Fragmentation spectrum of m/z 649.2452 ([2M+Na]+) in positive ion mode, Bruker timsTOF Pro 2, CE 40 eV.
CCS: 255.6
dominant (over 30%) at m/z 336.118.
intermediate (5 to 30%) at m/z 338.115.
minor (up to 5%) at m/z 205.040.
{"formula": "C14H23N3OS2", "fragments": "336.118 C14H23N3NaOS2+, 205.040 C8H10N2NaOS+", "smiles": "CCC(NC(=O)N1CCSC(C)(C)C1)c1ncc(C)s1", "name": "2,2-dimethyl-N-[1-(5-methyl-1,3-thiazol-2-yl)propyl]thiomorpholine-4-carboxamide"}
